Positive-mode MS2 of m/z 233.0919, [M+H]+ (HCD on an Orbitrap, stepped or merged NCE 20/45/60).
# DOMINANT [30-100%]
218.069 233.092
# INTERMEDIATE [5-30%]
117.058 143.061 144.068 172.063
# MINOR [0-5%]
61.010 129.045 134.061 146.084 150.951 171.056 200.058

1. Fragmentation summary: 218.069 C11H10N2O3+, 172.063 C10H8N2O+, 144.068 C9H8N2+, 143.061 C9H7N2+, 117.058 C8H7N+
2. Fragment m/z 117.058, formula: C8H7N+
3. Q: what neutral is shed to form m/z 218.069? CH3
4. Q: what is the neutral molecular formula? C12H12N2O3
5. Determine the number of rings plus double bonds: 8
6. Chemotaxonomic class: Organic acids and derivatives > Carboxylic acids and derivatives
7. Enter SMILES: O=C(O)c1ccc2c(c1)NC(=O)C1CCCN21
